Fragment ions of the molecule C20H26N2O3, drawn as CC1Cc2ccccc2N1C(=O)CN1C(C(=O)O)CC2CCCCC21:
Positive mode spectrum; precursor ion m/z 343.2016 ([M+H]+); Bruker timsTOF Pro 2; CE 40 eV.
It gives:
strong (>30%): 182.118
medium (5-30%): 88.040 109.102 136.113 154.124 297.197
weak (<5%): 95.086 217.134
Ion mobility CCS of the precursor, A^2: 185.2
